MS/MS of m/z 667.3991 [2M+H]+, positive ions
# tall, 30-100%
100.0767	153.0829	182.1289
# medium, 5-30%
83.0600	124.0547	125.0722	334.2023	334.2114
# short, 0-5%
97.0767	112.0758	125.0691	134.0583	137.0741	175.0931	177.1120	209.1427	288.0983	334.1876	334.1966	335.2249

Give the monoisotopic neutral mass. 333.1965. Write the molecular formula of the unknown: C17H24FN5O. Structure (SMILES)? CC(NCC1OCCN(C)C1c1cncn1C)c1cncc(F)c1. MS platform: Bruker timsTOF Pro 2. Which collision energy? 60 eV. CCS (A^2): 249.0.
